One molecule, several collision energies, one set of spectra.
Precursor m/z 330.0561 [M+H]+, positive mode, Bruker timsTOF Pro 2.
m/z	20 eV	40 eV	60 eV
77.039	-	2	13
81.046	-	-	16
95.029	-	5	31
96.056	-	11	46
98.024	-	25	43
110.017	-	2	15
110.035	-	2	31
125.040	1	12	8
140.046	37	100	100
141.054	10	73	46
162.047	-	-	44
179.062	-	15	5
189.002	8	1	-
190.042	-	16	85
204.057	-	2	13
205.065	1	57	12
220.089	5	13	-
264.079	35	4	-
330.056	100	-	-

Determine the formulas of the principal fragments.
125.040 C7H6FO+; 110.035 C4H4N3O+; 96.056 C4H6N3+; 95.029 C6H4F+
Which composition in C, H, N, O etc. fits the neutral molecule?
C12H12FN3O5S
Elucidated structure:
COc1ccc(S(=O)(=O)Nc2cc(C(=O)O)n(C)n2)cc1F
